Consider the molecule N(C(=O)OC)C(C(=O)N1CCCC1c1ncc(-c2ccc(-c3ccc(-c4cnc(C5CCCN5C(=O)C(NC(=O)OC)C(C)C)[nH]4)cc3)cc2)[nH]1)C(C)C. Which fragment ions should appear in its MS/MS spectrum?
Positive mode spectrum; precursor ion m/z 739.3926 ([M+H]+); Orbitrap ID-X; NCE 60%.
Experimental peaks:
55.054   144 <C4H7+>
70.065   569 <C4H8N+>
86.096   78 <C5H12N+>
87.080   131 <C5H11O+>
98.060   377 <C5H8NO+>
130.086   360 <C6H12NO2+>
260.118   152
287.129   538 <C18H15N4+>
312.150   110
326.152   74
339.160   999 <C22H19N4+>
365.174   65
378.183   195
391.191   354 <C26H23N4+>
408.218   81 <C26H26N5+>
533.268   70
